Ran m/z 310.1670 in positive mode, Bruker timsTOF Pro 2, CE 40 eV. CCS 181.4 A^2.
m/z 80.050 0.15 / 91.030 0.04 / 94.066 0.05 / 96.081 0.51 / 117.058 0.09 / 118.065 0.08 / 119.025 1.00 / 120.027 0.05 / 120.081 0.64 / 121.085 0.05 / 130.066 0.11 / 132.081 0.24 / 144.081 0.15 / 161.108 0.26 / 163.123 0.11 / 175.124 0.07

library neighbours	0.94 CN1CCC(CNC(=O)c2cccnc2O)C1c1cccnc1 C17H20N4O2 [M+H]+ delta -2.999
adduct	[M+H]+
candidate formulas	C17H19N5O (+2.5 ppm), C16H24ClN3O (-3.4 ppm), C14H25F2NO2S (+7.5 ppm), C15H29Cl2NO (-9.4 ppm); 21 CHNOPSFCl formulas within 10 ppm
formula	C17H19N5O
smiles	CN1CCC(CNC(=O)c2c[nH]c(C#N)c2)C1c1cccnc1
